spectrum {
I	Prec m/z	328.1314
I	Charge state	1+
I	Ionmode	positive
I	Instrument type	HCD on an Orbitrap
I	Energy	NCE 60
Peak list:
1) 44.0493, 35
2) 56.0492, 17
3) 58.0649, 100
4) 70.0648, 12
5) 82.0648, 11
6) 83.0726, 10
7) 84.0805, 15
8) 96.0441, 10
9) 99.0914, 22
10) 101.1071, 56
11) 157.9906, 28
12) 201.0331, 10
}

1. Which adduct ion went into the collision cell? [M+H]+
2. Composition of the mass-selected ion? C14H22N3O4S+
3. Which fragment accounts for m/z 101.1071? C5H13N2+
4. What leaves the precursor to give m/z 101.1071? C9H9NO4S
5. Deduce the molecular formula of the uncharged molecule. C14H21N3O4S
6. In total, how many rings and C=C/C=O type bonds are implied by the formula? 6
7. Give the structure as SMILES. CC(=O)N1CCCN(S(=O)(=O)c2cnccc2OCC)CC1
